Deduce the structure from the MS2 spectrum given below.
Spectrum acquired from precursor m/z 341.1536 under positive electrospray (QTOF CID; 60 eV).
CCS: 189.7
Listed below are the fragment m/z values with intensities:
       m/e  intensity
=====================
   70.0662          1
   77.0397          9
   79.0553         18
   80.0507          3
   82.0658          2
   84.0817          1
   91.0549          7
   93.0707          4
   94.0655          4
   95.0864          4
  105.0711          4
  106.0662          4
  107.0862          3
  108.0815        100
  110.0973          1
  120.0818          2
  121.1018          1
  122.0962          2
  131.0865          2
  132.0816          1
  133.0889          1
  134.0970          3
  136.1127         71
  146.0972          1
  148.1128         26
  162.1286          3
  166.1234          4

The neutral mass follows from [M+H]+ as 341.1536 - 1.0073 = 340.1463 Da.
Taking C16H24N2O4S from the 59 candidates at 10 ppm (+1.9 ppm error, RDBE 6).
Peak-by-peak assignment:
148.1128 C10H14N+, loss of C6H11NO4S
136.1127 C9H14N+, loss of C7H11NO4S
108.0815 C7H10N+, loss of C9H15NO4S
79.0553 C6H7+, loss of C10H18N2O4S
77.0397 C6H5+, loss of C10H20N2O4S
The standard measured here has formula C16H24N2O4S and structure CC1(C)CN(S(=O)(=O)Cc2ccon2)CC2(CC3CCC2C3)O1.
